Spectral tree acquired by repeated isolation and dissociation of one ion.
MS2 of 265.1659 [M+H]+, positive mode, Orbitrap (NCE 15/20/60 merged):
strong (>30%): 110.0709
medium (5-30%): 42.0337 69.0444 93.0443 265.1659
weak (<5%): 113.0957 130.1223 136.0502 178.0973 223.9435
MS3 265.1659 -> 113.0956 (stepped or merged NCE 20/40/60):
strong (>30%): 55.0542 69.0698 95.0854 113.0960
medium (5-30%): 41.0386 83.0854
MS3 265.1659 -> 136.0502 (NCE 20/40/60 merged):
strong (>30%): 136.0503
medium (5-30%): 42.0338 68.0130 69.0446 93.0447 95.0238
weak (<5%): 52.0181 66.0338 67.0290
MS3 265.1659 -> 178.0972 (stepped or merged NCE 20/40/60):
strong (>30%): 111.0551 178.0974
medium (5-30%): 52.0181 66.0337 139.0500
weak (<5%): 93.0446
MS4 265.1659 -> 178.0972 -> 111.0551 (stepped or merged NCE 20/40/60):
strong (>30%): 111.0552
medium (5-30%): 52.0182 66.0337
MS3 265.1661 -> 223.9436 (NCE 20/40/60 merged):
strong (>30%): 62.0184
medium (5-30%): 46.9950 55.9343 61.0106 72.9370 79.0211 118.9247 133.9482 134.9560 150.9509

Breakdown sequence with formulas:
C13H21N4O2+ -(C6H8N4O)-> C7H13O+
C13H21N4O2+ -(C7H15NO)-> C6H6N3O+
C13H21N4O2+ -(C4H9NO)-> C9H12N3O+ -(C4H5N)-> C5H7N2O+
Question: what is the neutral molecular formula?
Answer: C13H20N4O2
Question: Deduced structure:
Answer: Cc1nccc(NC(=O)NC(C)C2CCOCC2)n1
